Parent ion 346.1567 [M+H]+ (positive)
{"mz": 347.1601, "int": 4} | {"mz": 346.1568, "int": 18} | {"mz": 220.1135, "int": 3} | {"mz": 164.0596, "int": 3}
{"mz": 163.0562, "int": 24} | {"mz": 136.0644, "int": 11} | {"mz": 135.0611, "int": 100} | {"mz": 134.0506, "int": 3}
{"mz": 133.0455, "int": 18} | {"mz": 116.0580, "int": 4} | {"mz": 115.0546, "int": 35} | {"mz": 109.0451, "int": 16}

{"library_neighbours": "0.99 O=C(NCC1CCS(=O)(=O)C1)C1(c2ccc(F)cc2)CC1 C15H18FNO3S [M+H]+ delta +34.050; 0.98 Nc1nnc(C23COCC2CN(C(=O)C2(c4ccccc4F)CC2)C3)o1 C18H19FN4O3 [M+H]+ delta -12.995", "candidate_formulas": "C18H20FN3O3 (+1.6 ppm), C13H20F5N3O2 (+5.4 ppm), C18H20F5N (-6.3 ppm), C18H23ClF3N (+6.7 ppm), C14H26ClF2NO4 (-7.0 ppm); 59 CHNOPSFCl formulas within 10 ppm", "formula": "C18H20FN3O3", "fragments": "163.0562 C10H8FO+, 135.0611 C9H8F+, 133.0455 C9H6F+, 115.0546 C9H7+, 109.0451 C7H6F+", "rdbe": "10", "smiles": "Cc1nnc(C2CN(C(=O)C3(c4ccccc4F)CC3)CC(C)O2)o1", "instrument": "Bruker timsTOF Pro 2", "collision_energy": "stepped 20/40/60 eV", "ccs": "173.9"}
